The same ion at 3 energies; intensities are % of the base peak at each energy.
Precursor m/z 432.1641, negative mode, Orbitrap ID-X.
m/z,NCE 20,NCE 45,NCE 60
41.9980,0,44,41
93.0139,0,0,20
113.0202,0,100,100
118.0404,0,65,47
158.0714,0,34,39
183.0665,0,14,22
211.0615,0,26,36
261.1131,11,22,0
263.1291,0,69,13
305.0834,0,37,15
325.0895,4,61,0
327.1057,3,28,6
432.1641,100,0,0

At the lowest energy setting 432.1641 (C24H20F2N5O-) is the base peak; at the highest, 113.0202 (C6H3F2-) is.
ADDUCT: [M-H]-
FRAGMENTS: 263.1291 C16H15N4-; 261.1131 C16H13N4-; 211.0615 C11H7N4O-; 183.0665 C10H7N4-; 158.0714 C9H8N3-; 118.0404 C6H4N3-; 113.0202 C6H3F2-; 93.0139 C6H2F-
FORMULA: C24H21F2N5O
SMILES: O=C(c1cc(F)ccc1F)N1CCC2(C1)Nc1cccnc1N=C2NCc1ccccc1
